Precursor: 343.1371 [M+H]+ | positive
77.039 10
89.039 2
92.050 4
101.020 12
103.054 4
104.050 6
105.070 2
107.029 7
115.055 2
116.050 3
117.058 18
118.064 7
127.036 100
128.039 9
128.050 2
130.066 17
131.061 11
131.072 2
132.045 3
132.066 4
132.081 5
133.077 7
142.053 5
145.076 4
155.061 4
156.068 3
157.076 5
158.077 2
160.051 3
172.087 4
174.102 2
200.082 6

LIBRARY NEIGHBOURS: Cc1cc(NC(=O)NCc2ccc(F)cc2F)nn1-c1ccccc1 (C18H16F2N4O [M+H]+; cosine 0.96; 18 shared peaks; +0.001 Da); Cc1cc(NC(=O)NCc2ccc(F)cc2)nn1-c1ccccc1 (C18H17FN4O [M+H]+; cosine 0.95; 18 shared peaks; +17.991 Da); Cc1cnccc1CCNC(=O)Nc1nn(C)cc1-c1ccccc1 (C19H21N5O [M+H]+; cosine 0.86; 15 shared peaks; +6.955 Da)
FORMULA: C18H16F2N4O
FRAGMENTS: 127.036 C7H5F2+; 107.029 C7H4F+; 77.039 C6H5+
RDBE: 12
GROUPS: urea, benzene ring, pyrazole, aryl fluoride
SMILES: Cc1cc(NC(=O)NCc2ccc(F)c(F)c2)nn1-c1ccccc1
INSTRUMENT: Bruker timsTOF Pro 2
COLLISION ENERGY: 60 eV
CCS: 184.9
